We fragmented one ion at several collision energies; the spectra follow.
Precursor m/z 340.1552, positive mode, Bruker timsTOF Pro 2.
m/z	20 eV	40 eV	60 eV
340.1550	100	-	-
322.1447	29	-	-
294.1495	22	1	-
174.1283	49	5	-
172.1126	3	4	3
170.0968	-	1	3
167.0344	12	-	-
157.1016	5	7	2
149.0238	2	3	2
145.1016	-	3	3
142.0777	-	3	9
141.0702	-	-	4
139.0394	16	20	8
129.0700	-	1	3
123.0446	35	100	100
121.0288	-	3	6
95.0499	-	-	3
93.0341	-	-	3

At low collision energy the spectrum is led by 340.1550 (C20H22NO4+); at high energy, 123.0446 (C7H7O2+) takes over.
{"adduct": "[M+H]+", "fragments": "322.1447 C20H20NO3+, 294.1495 C19H20NO2+, 174.1283 C12H16N+, 167.0344 C8H7O4+, 139.0394 C7H7O3+, 123.0446 C7H7O2+", "formula": "C20H21NO4", "smiles": "Cc1coc(CC(=O)O)c1C(=O)N1Cc2cccc3c2C(CCC3)C1"}
